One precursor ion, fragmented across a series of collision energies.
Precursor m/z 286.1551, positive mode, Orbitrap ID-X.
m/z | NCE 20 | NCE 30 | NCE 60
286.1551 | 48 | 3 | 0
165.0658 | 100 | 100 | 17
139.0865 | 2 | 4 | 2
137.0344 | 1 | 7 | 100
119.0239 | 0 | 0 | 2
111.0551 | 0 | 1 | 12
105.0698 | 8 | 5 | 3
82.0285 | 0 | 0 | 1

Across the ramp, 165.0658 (C8H9N2O2+) is the base peak at the low end and 137.0344 (C6H5N2O2+) at the high end.
Adduct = [M+H]+
Fragments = 165.0658 C8H9N2O2+, 137.0344 C6H5N2O2+, 111.0551 C5H7N2O+
Formula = C16H19N3O2
Smiles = CCn1cc(NC(=O)NC(C)c2ccccc2)ccc1=O
